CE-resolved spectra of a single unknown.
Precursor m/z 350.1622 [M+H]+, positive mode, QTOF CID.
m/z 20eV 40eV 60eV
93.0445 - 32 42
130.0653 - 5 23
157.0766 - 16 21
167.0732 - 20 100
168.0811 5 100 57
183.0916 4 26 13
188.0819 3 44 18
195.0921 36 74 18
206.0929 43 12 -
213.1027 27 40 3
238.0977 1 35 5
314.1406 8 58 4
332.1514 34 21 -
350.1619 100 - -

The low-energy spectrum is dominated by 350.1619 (C19H20N5O2+), the high-energy spectrum by 167.0732 (C12H9N+).
Fragments	332.1514 C19H18N5O+; 314.1406 C19H16N5+; 238.0977 C14H12N3O+; 213.1027 C13H13N2O+; 206.0929 C10H12N3O2+; 195.0921 C13H11N2+; 188.0819 C10H10N3O+; 183.0916 C12H11N2+
Formula	C19H19N5O2
Smiles	Cc1cc(C(=O)NC2CCOC2c2ccnn2-c2ccccc2)ncn1
